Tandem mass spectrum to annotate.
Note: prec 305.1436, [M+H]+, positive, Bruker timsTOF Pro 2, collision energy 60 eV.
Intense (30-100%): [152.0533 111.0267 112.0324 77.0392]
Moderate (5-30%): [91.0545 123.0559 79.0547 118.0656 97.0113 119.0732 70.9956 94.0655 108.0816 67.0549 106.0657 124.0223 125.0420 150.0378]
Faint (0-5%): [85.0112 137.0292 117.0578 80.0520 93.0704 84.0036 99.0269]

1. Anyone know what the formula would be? C15H20N4OS
2. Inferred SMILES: n1(C)nc(C)cc1C(=O)N(C)Cc1nc2c(s1)CCCC2
